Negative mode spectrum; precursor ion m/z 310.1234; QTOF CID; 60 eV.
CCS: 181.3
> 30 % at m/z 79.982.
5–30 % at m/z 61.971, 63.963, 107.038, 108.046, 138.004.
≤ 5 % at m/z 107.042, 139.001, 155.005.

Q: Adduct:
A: [M-H]-
Q: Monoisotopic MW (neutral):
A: 311.1304
Q: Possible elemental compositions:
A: C14H21N3O3S (+1.0 ppm), C12H23FNO5P (+2.9 ppm), C15H14FN7 (+3.9 ppm), C16H22ClNO3 (+6.0 ppm), C10H21N3O8 (-7.0 ppm); 35 CHNOPSFCl formulas within 10 ppm
Q: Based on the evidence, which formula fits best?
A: C14H21N3O3S
Q: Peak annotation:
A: 79.982 H2NO2S-; 63.963 O2S-; 61.971 NOS-
Q: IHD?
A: 6
Q: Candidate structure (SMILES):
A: NS(=O)(=O)c1cnc(C)c(C(=O)NCC2(C(C)C)CC2)c1
Q: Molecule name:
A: 2-methyl-N-{[1-(propan-2-yl)cyclopropyl]methyl}-5-sulfamoylpyridine-3-carboxamide
